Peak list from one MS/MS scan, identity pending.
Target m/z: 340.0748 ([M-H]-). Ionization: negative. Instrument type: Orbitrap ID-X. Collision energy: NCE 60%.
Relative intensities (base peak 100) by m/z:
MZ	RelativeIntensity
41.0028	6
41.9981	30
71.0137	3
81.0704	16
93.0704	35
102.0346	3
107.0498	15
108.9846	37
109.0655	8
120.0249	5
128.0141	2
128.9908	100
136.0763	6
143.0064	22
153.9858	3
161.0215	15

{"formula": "C16H17ClFNO4", "smiles": "O=C(O)C(NC(=O)C1CC12CCOCC2)c1ccc(Cl)c(F)c1"}
